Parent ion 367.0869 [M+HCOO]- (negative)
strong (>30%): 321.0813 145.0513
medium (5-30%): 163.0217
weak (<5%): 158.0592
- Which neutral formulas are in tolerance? C13H19FO6S (+0.2 ppm), C17H14N4OS (-0.4 ppm), C12H17F2N2O4P (-2.2 ppm), C12H14F4N4S (+3.6 ppm); 35 CHNOPSFCl formulas within 5 ppm
- So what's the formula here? C17H14N4OS
- What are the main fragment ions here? 321.0813 C17H13N4OS-, 163.0217 C9H7OS-, 145.0513 C7H5N4-
- Losses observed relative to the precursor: CH2O2 (formic acid from the adduct) to 321.0813
- Functional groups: pyridine; furan; thiophene; pyrimidine
- What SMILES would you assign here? c1coc(C(CNc2ncnc3ncccc23)c2ccsc2)c1
- Instrument: Orbitrap ID-X
- Which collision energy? 20% (normalized)
